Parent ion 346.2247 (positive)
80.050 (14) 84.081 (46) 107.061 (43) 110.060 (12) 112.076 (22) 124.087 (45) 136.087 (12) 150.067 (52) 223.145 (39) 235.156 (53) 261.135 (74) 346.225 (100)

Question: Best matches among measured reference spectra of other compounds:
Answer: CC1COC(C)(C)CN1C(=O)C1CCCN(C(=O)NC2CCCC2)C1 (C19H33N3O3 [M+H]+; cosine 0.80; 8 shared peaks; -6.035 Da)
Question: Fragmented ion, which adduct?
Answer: [M+H]+
Question: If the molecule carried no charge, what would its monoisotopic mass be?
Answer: 345.2165
Question: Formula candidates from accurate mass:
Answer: C16H32N3O3P (-2.0 ppm), C18H27N5O2 (+2.7 ppm), C17H31NO6 (+6.6 ppm), C13H25F2N9 (-7.7 ppm), C16H26F3N5 (+9.8 ppm); 18 CHNOPSFCl formulas within 10 ppm
Question: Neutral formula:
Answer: C18H27N5O2
Question: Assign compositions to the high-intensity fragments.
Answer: 261.135 C13H17N4O2+; 235.156 C12H19N4O+; 223.145 C12H19N2O2+; 150.067 C7H8N3O+; 124.087 C6H10N3+; 112.076 C6H10NO+; 107.061 C6H7N2+; 84.081 C5H10N+
Question: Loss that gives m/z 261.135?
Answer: C5H11N
Question: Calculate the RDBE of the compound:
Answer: 8
Question: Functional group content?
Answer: amide, urea, piperidine, pyrazole
Question: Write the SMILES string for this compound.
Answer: O=C(NC1CCCC1)N1CCCC(C(=O)N2CCc3[nH]ncc3C2)C1
Question: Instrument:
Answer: Bruker timsTOF Pro 2
Question: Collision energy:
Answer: 20/40/60 eV combined
Question: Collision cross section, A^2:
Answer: 190.3
